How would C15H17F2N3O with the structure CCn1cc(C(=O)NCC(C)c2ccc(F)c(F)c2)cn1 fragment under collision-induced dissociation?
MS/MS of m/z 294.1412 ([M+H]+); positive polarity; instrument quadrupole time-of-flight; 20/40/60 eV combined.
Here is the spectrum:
strong (>30%): 127.036 [C7H5F2+] 123.056 [C6H7N2O+] 294.142 [C15H18F2N3O+] 95.024 [C4H3N2O+]
medium (5-30%): 140.083 [C6H10N3O+] 101.020 155.067 [C9H9F2+]
weak (<5%): 97.076 [C5H9N2+]
Collision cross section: 167.9
